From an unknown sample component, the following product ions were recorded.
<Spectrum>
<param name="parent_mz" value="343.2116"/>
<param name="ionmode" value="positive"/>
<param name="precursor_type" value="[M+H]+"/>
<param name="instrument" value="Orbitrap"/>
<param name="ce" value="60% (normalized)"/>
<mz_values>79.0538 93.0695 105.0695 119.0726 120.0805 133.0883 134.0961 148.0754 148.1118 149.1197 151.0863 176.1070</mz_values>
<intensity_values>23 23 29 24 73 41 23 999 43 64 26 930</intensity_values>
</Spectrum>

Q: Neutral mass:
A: 342.2056
Q: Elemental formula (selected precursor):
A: C19H27N4O2+
Q: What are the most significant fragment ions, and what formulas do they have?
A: 176.1070 C11H14NO+; 149.1197 C10H15N+; 148.1118 C10H14N+; 148.0754 C9H10NO+; 133.0883 C9H11N+; 120.0805 C8H10N+
Q: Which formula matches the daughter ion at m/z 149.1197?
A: C10H15N+
Q: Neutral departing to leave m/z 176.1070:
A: C8H13N3O
Q: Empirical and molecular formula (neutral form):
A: C19H26N4O2
Q: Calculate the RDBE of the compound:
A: 9
Q: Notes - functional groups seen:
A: amide; aniline nitrogen; benzene ring; piperidine
Q: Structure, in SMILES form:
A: CCN(CC)c1ccc(C(=O)N2CCC(c3cc(N)on3)CC2)cc1
Q: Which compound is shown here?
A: 3-{1-[4-(DIETHYLAMINO)BENZOYL]PIPERIDIN-4-YL}-1,2-OXAZOL-5-AMINE
